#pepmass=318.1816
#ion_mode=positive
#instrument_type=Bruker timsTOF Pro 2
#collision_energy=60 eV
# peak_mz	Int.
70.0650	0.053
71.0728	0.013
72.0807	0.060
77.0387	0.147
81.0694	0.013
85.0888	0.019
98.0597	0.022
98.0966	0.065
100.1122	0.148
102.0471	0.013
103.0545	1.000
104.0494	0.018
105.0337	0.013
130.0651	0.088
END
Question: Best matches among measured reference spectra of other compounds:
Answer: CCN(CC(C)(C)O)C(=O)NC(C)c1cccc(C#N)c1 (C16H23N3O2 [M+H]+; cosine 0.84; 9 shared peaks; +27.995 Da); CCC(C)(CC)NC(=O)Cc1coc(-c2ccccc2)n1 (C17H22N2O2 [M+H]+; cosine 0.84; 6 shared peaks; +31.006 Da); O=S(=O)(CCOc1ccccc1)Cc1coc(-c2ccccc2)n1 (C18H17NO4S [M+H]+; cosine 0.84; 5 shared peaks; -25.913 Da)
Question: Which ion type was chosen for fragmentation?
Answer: [M+H]+
Question: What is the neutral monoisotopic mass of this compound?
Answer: 317.1739
Question: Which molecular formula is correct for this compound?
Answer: C17H23N3O3
Question: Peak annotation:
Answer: 130.0651 C9H8N+; 100.1122 C6H14N+; 98.0966 C6H12N+; 77.0387 C6H5+; 72.0807 C4H10N+
Question: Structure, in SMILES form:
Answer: C(=O)(NCc1coc(-c2ccccc2)n1)N(CC)CC(C)(C)O
